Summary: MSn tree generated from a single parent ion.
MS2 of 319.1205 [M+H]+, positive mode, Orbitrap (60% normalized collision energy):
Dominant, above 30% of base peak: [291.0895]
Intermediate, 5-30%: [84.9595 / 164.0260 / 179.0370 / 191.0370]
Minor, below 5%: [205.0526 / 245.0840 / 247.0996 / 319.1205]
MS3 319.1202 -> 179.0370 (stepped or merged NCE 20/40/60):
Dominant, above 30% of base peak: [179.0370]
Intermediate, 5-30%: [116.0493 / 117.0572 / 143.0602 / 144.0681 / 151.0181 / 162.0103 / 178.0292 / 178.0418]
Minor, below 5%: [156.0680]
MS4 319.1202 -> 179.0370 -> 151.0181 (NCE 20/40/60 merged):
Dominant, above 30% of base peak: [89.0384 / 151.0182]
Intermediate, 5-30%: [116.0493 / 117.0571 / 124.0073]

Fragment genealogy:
C17H20ClN2O2+ -(C8H12O2)-> C9H8ClN2+ -(CH2N)-> C8H6ClN+
formula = C17H19ClN2O2
smiles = CCOC(=O)C1CCN(c2ccnc3cc(Cl)ccc23)CC1
name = ethyl 1-(7-chloro-4-quinolinyl)-4-piperidinecarboxylate
